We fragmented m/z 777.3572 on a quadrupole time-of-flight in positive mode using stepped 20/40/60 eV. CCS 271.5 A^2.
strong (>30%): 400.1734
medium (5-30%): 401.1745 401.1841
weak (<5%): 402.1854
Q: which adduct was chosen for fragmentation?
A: [2M+Na]+
Q: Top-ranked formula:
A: C21H23N5O2
